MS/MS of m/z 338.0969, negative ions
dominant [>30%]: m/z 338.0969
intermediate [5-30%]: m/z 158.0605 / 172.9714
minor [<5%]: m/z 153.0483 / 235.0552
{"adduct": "[M-H]-", "formula": "C18H17N3O2S", "precursor_ion": "C18H16N3O2S-", "smiles": "Cc1onc(-c2ccccc2)c1C(=O)Nc1nc2c(s1)CCCC2", "instrument": "Orbitrap ID-X", "collision_energy": "NCE 20%"}
